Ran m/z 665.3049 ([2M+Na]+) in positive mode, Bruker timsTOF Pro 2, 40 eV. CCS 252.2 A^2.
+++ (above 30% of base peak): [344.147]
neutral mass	321.1576
formula	C17H23NO5
